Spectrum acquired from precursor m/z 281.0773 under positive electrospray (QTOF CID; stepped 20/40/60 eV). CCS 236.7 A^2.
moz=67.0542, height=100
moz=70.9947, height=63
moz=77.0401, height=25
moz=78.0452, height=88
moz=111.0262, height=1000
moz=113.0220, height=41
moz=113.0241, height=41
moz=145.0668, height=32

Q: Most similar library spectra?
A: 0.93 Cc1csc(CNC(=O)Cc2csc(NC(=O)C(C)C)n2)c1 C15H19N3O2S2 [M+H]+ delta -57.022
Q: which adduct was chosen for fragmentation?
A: [M+H]+
Q: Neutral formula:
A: C13H16N2OS2
Q: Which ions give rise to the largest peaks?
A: 111.0262 C6H7S+
Q: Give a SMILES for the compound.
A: Cc1ccsc1CNC(=O)NCc1sccc1C
